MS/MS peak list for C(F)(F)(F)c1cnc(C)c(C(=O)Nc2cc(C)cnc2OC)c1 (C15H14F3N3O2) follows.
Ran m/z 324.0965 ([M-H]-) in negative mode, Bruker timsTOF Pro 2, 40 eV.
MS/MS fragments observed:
140.031,0.05
149.034,0.02
160.038,1.00
272.065,0.03
292.070,0.06
